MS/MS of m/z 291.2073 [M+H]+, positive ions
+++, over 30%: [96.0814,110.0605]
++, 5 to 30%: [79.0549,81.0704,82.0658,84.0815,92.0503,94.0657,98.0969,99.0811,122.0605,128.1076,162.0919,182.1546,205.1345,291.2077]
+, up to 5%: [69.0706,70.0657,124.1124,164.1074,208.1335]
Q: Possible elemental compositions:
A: C17H26N2O2 (+2.1 ppm), C15H31O3P (-3.6 ppm), C14H30N2O2S (-9.6 ppm); 8 CHNOPSFCl formulas within 10 ppm
Q: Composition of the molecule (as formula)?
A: C17H26N2O2
Q: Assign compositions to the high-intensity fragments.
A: 182.1546 C11H20NO+, 162.0919 C10H12NO+, 128.1076 C7H14NO+, 110.0605 C6H8NO+, 96.0814 C6H10N+, 92.0503 C6H6N+, 84.0815 C5H10N+, 81.0704 C6H9+
Q: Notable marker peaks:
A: 84.0815 = tetrahydropyridinium (piperidine type)
Q: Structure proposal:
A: Cc1cccc(OC2CCN(C3CCOCC3C)CC2)n1
Q: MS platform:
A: Bruker timsTOF Pro 2
Q: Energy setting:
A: 40 eV
Q: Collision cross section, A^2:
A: 175.2
